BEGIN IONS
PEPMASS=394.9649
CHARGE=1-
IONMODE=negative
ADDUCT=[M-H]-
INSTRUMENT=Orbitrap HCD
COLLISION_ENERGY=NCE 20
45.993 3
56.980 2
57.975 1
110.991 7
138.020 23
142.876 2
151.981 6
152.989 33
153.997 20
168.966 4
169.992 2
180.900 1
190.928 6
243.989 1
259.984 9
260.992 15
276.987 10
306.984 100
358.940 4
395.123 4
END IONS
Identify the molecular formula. C14H8N2O8S2. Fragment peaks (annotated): 306.984 C12H7N2O4S2-, 153.997 C6H4NO2S-, 152.989 C6H3NO2S-, 151.981 C6H2NO2S-, 138.020 C6H4NO3-. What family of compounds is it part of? Benzoic acids and derivatives. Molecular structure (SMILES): O=C(O)c1cc(SSc2ccc([N+](=O)[O-])c(C(=O)O)c2)ccc1[N+](=O)[O-].
